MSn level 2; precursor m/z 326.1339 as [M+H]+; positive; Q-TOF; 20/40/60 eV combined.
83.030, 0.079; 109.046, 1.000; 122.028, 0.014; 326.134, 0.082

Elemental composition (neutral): C15H20FN3O2S. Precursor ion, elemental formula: C15H21FN3O2S+. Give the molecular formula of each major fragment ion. 109.046 C7H6F+. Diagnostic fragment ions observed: 109.046 = fluorobenzyl. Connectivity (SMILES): CCN(C)S(=O)(=O)c1c(C)nn(Cc2ccc(F)cc2)c1C.
